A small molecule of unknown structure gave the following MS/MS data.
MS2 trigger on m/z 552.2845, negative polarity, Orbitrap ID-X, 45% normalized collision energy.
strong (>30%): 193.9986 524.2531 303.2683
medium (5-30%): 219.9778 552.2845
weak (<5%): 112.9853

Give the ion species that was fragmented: [M-H]-
What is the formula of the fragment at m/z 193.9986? C7H4ClF3N-
What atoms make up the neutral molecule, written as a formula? C31H43ClF3NO2
Sum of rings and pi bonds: 9
Q: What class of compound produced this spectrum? Benzene and substituted derivatives / Anilides
Record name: CTPB
Assigned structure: CCCCCCCCCCCCCCCc1cccc(OCC)c1C(=O)Nc1ccc(Cl)c(C(F)(F)F)c1
